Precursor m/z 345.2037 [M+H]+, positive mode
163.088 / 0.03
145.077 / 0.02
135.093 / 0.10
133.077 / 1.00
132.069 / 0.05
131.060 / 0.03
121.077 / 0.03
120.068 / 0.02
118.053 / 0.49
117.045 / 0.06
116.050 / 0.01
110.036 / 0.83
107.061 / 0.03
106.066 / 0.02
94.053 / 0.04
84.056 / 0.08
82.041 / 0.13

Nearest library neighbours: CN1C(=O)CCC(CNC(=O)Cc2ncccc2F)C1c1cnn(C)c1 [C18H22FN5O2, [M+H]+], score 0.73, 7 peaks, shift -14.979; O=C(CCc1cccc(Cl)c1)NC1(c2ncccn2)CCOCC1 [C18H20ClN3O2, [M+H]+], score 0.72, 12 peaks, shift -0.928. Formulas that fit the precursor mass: C17H24N6O2 (+1.0 ppm), C14H28ClF3N4 (+2.8 ppm), C15H29N4O3P (-3.8 ppm), C25H25F (+7.0 ppm); 36 CHNOPSFCl formulas within 10 ppm. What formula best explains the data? C17H24N6O2. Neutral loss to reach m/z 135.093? C9H14N4O2. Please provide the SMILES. CC(C)(C)n1nccc1NC(=O)NC1(c2ncccn2)CCOCC1. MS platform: Bruker timsTOF Pro 2. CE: 60 eV. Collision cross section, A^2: 179.7.
